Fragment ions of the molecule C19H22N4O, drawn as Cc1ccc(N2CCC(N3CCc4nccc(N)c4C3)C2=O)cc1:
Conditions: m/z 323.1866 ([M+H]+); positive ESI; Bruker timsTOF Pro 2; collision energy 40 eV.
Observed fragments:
Abundant (> 30 %): 121.0765
Less abundant (5–30 %): 94.0655; 133.0765; 215.1186
Low abundance (≤ 5 %): 106.0654; 120.0812; 132.0690; 135.0921; 172.0760; 176.1183
Collision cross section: 182.2
